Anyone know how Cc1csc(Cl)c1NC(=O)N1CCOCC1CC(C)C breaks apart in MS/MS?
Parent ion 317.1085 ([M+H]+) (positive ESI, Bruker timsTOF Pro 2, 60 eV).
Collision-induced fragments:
big peaks (30-100%): [86.0605 88.0400 114.0555 145.9829]
mid-size peaks (5-30%): [70.0297 72.0452 79.0557 83.0863 110.0065 113.0304 138.0380]
small peaks (0-5%): [84.0830]
CCS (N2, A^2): 170.5
